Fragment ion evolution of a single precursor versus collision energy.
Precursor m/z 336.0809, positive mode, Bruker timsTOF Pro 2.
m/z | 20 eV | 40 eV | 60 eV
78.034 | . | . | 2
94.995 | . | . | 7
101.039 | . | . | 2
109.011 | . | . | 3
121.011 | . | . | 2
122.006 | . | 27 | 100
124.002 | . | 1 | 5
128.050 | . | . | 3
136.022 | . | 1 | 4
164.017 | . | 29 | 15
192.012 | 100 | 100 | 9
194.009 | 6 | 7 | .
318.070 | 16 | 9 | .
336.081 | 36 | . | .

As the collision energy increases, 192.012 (C9H6NO2S+) gives way to 122.006 (C6H4NS+) as the dominant ion.
Adduct: [M+H]+
Formula: C18H13N3O2S
Smiles: O=C1CSc2ccc(C(=O)Nc3cccc4cccnc34)cc2N1
